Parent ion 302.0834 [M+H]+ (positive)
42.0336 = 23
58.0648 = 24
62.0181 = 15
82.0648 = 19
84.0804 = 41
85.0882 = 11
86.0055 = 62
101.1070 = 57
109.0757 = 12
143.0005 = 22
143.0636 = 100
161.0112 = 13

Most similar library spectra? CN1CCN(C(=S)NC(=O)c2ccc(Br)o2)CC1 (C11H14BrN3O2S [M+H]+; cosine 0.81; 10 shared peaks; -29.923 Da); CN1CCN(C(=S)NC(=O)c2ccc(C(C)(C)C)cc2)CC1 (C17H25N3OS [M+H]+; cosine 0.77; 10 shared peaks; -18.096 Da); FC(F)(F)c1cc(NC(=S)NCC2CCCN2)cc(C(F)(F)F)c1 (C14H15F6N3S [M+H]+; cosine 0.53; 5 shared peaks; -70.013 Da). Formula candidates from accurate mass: C10H18Cl2FN3O2 (+0.4 ppm), C11H16ClN5OS (-0.9 ppm), C14H9F2N5O (-4.6 ppm), C12H17ClN3O2P (+4.8 ppm); 25 CHNOPSFCl formulas within 5 ppm. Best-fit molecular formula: C11H16ClN5OS. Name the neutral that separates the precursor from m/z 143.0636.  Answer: C5H6ClN3O. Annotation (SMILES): CN1CCN(C(=S)NC(=O)c2nn(C)cc2Cl)CC1. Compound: 4-chloro-1-methyl-N-[(4-methyl-1-piperazinyl)carbothioyl]-1H-pyrazole-3-carboxamide. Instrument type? Orbitrap ID-X. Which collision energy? 60% (normalized).
